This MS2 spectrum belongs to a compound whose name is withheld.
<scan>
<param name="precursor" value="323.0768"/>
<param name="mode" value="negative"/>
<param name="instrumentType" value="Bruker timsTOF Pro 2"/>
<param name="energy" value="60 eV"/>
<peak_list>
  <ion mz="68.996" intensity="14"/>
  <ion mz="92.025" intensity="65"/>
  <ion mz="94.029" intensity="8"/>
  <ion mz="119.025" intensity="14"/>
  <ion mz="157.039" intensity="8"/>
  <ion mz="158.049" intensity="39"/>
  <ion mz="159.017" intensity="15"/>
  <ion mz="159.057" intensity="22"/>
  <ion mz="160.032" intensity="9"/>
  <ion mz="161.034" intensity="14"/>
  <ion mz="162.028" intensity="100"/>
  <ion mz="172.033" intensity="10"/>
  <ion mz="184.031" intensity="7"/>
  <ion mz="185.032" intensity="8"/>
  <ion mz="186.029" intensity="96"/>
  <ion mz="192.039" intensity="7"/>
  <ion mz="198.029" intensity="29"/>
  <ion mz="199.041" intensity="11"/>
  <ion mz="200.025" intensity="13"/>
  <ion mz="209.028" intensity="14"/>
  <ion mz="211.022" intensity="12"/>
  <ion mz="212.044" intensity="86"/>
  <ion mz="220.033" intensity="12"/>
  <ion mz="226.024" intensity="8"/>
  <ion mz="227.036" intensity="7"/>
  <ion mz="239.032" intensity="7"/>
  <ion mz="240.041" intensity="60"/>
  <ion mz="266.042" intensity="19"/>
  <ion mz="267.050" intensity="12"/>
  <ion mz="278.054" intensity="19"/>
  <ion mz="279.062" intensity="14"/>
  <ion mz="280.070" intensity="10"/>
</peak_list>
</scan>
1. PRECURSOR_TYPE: [M-H]-
2. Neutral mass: 324.0834
3. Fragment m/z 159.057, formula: C9H7N2O-
4. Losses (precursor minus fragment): CH3NO (formamide (or NH3 + CO)) to 278.054
5. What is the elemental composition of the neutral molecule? C14H11F3N4O2
6. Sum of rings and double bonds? 10
7. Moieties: lactam; aniline nitrogen; benzene ring; pyrimidine; trifluoromethyl
8. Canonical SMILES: CC1Oc2ccc(Nc3nccc(C(F)(F)F)n3)cc2NC1=O
